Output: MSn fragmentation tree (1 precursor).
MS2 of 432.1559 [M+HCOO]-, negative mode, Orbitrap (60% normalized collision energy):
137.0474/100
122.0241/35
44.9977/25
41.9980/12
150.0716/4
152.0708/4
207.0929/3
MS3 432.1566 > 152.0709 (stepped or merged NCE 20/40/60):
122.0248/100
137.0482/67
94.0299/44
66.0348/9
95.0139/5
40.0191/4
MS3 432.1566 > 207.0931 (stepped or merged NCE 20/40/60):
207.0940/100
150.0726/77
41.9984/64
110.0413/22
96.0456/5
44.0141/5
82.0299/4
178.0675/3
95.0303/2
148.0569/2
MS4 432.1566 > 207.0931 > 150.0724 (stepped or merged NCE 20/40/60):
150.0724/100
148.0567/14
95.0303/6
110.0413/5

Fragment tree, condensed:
C21H23FN3O6- -(C13H13FN2O4)-> C8H10NO2-
1. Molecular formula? C20H22FN3O4
2. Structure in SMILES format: COc1cccc(NC(=O)NCC2CC(=O)N(c3ccc(F)cc3)C2)c1OC
